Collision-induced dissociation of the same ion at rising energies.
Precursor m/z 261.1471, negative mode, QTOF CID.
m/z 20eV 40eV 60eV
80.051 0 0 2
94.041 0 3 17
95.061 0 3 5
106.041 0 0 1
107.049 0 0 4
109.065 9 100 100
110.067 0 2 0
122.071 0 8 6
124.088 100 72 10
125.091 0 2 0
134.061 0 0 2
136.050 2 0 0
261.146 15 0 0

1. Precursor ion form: [M-H]-
2. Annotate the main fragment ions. 124.088 C6H10N3-; 94.041 C4H4N3-
3. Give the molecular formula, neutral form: C12H18N6O
4. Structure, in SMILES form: C(=O)(NCc1c[nH]nc1C)Nc1cc(CC)nn1C
